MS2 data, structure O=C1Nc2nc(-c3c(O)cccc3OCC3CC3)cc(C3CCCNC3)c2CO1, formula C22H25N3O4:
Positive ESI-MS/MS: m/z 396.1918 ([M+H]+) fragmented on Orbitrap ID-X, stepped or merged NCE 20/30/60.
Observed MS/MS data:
# ProductMz,abundance
55.0540,1.00
396.1923,0.82
324.1343,0.71
298.1553,0.39
352.2019,0.34
281.1286,0.21
342.1450,0.21
310.1553,0.20
269.1283,0.12
354.1453,0.10
241.0969,0.09
255.1118,0.09
213.1022,0.08
253.0969,0.08
147.0913,0.06
323.1756,0.05
378.1817,0.05
254.0934,0.05
185.1070,0.05
296.1029,0.05
